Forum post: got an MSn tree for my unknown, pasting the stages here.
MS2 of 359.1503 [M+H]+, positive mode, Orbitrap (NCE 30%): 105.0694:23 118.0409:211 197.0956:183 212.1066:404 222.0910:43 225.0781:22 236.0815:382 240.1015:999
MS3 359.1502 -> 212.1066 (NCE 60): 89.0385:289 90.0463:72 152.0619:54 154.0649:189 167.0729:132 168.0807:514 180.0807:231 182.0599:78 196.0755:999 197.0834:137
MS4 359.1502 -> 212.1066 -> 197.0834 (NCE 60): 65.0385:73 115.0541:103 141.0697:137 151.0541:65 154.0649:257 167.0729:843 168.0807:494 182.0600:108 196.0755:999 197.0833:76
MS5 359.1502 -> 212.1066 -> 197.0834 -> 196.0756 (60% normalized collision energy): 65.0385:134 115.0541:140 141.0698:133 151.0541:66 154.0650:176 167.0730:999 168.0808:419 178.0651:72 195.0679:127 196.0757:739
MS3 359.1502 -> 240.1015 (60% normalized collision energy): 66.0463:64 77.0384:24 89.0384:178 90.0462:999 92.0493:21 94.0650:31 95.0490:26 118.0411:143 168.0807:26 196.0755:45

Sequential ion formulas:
C21H19N4O2+ -(C7H5N3O)-> C14H14NO+ -(CH3)-> C13H11NO+ -(H)-> C13H10NO+
C21H19N4O2+ -(C6H5N3)-> C15H14NO2+
What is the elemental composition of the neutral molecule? C21H18N4O2. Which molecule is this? 4-(1H-1,2,3-benzotriazol-1-ylmethyl)-N-(2-methoxyphenyl)benzamide. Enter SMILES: COc1ccccc1NC(=O)c1ccc(Cn2nnc3ccccc32)cc1.
